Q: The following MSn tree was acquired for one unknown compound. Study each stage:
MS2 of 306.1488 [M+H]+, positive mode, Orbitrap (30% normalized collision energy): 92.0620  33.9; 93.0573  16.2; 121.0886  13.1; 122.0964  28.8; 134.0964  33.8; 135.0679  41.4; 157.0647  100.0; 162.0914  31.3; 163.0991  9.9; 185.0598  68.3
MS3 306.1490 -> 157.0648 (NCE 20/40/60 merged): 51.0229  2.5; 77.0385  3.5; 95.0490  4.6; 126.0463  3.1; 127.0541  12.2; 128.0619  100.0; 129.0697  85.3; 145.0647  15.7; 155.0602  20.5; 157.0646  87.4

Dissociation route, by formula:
C20H20NO2+ -(C9H11NO)-> C11H9O+
{"formula": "C20H19NO2", "smiles": "CCN(C(=O)COc1cccc2ccccc12)c1ccccc1"}
